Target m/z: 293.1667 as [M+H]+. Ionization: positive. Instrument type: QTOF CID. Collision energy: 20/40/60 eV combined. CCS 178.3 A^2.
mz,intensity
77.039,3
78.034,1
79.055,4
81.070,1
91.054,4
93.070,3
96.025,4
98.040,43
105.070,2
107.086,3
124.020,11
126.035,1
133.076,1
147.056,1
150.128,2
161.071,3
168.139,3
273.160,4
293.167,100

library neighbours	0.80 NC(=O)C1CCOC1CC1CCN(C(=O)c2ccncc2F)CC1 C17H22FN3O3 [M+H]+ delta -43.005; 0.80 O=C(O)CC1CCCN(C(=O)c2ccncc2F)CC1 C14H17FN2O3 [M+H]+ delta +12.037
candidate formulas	C18H25ClO (+0.1 ppm), C16H21FN2O2 (+2.5 ppm), C15H26ClFO2 (-3.8 ppm), C19H20N2O (+6.4 ppm), C13H25FN2O2S (-9.1 ppm); 15 CHNOPSFCl formulas within 10 ppm
formula	C16H21FN2O2
precursor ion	C16H22FN2O2+
neutral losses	FH (hydrogen fluoride) to 273.160
groups	amide; alcohol; pyridine; piperidine; aryl fluoride
smiles	O=C(c1ccncc1F)N1CCC2(CCC(O)CC2)CC1
